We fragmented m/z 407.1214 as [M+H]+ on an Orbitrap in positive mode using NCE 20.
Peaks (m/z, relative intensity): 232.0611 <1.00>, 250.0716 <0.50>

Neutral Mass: 406.1140
Precursor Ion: C20H18F3N2O4+
Fragments: 232.0611 C12H10NO4+
Formula: C20H17F3N2O4
Rdbe: 12
Class: Benzene and substituted derivatives / Anilides
Groups: amide, methoxy, benzene ring, pyridine, trifluoromethyl
Name: Tasquinimod
Smiles: COc1cccc2c1c(O)c(C(=O)N(C)c1ccc(C(F)(F)F)cc1)c(=O)n2C
